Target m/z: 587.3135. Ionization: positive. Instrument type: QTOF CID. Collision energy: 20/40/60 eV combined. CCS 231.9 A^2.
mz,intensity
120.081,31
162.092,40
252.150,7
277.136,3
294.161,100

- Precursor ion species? [2M+H]+
- Elemental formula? C18H19N3O
- Write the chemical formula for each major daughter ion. 294.161 C18H20N3O+, 252.150 C16H18N3+, 162.092 C10H12NO+, 120.081 C8H10N+
- Functional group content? amide; secondary amine; nitrile; benzene ring
- Elucidated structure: CC(=O)Nc1ccc(CCNCc2cccc(C#N)c2)cc1
